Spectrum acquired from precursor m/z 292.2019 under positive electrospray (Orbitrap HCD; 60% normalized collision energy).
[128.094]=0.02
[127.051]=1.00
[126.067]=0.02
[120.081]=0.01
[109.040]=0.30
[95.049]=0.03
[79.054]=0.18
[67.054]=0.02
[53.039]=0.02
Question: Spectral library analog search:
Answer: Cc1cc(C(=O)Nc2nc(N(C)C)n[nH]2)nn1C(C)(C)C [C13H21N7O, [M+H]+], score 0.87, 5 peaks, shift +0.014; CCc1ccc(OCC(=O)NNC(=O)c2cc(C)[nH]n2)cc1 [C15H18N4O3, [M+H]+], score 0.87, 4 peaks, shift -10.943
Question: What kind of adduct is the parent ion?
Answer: [M+H]+
Question: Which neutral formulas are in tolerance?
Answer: C16H25N3O2 (-0.2 ppm), C9H25N9S (-2.5 ppm), C13H26FN3O3 (-4.1 ppm); 4 CHNOPSFCl formulas within 5 ppm
Question: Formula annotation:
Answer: C16H25N3O2
Question: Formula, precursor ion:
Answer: C16H26N3O2+
Question: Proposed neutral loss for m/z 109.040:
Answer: C11H21NO
Question: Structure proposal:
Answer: CCC(CC)n1nc(C)cc1C(=O)NC1C=CC(CO)C1
